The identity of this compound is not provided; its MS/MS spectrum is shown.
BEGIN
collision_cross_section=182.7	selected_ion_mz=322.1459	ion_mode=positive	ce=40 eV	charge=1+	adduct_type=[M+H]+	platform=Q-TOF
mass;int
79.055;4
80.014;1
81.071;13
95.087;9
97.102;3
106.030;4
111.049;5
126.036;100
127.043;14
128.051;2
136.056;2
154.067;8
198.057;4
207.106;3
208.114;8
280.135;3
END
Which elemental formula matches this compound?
C17H20FNO4
In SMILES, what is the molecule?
CC(Oc1ccc(NC(=O)CC2=CCCCC2)cc1F)C(=O)O
